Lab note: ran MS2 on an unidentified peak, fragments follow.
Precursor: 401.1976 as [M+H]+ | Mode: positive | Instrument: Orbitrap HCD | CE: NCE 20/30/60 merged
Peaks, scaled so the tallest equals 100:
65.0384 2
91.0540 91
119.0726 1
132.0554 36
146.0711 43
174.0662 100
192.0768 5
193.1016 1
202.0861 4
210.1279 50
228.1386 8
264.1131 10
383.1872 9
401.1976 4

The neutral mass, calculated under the [M+H]+ assumption, is 401.1976 - 1.0073 = 400.1903 Da.
5 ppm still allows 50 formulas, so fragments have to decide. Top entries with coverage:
C15H26FN8O2P +0.7 ppm, 100%
C24H24N4O2 +1.0 ppm, 100%
C21H25FN4O3 -1.9 ppm, 100%
C14H22F2N10O2 +2.0 ppm, 100%
Fragment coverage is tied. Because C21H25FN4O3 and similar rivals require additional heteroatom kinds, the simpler C24H24N4O2 is chosen (+1.0 ppm; RDBE 15).
Fragment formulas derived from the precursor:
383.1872 C24H23N4O+, loss of water (H2O)
264.1131 C16H14N3O+, loss of C8H11NO
228.1386 C15H18NO+, loss of C9H7N3O
210.1279 C15H16N+, loss of C9H9N3O2
202.0861 C12H12NO2+, loss of C12H13N3
174.0662 C9H8N3O+, loss of C15H17NO
146.0711 C8H8N3+, loss of C16H17NO2
132.0554 C7H6N3+, loss of C17H19NO2
91.0540 C7H7+, loss of C17H18N4O2; benzyl/tropylium
Candidate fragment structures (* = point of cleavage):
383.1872 *C(CN(Cc1ccccc1)C(=O)CCc1nc2ncccc2[nH]1)c1ccccc1
228.1386 *N(Cc1ccccc1)CC(O)c1ccccc1
210.1279 *C(CN(*)Cc1ccccc1)c1ccccc1
174.0662 *C(=O)CCc1nc2ncccc2[nH]1
The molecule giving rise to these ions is O=C(CCc1nc2ncccc2[nH]1)N(Cc1ccccc1)CC(O)c1ccccc1 (C24H24N4O2).
